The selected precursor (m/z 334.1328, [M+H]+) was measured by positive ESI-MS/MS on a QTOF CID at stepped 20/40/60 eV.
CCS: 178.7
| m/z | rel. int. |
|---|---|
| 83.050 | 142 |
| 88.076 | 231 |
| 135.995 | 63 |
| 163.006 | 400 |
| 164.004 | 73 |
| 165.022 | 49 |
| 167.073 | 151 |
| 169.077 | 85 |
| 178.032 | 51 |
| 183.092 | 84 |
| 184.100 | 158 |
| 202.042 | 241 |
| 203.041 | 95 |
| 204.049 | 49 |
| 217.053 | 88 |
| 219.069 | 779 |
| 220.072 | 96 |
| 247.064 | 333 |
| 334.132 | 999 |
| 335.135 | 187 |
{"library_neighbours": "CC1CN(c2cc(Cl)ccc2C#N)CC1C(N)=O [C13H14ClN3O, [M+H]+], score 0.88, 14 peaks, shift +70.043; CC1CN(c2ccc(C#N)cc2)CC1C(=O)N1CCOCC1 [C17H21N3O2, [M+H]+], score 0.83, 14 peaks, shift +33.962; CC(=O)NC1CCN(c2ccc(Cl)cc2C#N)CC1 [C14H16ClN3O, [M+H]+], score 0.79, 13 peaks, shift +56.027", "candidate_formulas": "C14H21ClFN3O3 (-0.1 ppm), C16H25Cl2NO2 (-2.1 ppm), C17H20ClN3O2 (+3.4 ppm), C12H25F2NO3S2 (+3.4 ppm); 55 CHNOPSFCl formulas within 10 ppm", "formula": "C17H20ClN3O2", "fragments": "247.064 C13H12ClN2O+, 219.069 C12H12ClN2+, 202.042 C12H9ClN+, 184.100 C12H12N2+, 167.073 C12H9N+, 163.006 C8H4ClN2+, 88.076 C4H10NO+, 83.050 C5H7O+", "smiles": "CC1CN(c2cc(Cl)ccc2C#N)CC1C(=O)N1CCOCC1"}
